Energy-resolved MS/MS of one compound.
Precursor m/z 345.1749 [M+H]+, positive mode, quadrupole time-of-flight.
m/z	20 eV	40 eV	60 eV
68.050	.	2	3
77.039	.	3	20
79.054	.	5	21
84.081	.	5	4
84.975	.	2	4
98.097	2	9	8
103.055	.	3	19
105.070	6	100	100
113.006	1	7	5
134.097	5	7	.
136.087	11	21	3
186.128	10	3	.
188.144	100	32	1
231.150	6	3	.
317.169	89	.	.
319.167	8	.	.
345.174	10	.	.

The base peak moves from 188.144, C13H18N+, at the lowest energy to 105.070, C8H9+, at the highest.
- Top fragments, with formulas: 188.144 C13H18N+; 105.070 C8H9+; 103.055 C8H7+; 79.054 C6H7+; 77.039 C6H5+
- Predicted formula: C18H24N4OS
- What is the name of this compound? 4-ethyl-N-[1-(2-phenylethyl)piperidin-4-yl]-1,2,3-thiadiazole-5-carboxamide
- Annotated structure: n1nsc(C(=O)NC2CCN(CCc3ccccc3)CC2)c1CC
